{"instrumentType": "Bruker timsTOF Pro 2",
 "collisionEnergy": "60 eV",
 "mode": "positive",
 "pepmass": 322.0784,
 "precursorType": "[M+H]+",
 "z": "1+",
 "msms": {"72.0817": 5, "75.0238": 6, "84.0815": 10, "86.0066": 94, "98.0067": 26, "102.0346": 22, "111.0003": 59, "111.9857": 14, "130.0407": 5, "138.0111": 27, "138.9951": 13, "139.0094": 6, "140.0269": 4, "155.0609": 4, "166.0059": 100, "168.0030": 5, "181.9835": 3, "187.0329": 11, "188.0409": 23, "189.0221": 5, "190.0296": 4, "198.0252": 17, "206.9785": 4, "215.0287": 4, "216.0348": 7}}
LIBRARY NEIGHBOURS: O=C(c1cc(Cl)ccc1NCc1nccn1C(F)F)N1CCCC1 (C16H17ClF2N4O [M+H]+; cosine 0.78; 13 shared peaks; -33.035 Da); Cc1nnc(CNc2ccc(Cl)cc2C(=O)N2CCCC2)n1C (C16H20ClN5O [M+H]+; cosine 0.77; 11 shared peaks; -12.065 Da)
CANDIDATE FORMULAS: C15H16ClN3OS (+2.7 ppm), C8H18F2N3O4PS (-3.9 ppm), C11H16ClN3O6 (-5.1 ppm), C9H16Cl2F3N5 (-7.4 ppm), C12H12ClN7O2 (-9.3 ppm); 74 CHNOPSFCl formulas within 10 ppm
FORMULA: C15H16ClN3OS
SMILES: O=C(c1cc(Cl)ccc1NCc1nccs1)N1CCCC1
